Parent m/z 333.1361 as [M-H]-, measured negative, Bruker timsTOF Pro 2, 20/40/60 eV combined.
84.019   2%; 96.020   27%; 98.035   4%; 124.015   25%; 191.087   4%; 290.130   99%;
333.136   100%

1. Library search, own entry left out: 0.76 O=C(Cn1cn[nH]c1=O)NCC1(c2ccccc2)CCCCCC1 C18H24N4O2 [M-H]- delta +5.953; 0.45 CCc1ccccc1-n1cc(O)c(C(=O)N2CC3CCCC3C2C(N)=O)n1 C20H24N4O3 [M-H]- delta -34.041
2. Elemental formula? C19H18N4O2
3. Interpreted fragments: 124.015 C4H2N3O2-, 98.035 C3H4N3O-, 96.020 C3H2N3O-
4. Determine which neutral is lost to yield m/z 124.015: C15H15N
5. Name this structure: 4-[2-oxo-2-(4-phenyl-1,2,3,4-tetrahydroisoquinolin-2-yl)ethyl]-4,5-dihydro-1H-1,2,4-triazol-5-one
6. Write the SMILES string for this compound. O=C(Cn1cn[nH]c1=O)N1Cc2ccccc2C(c2ccccc2)C1
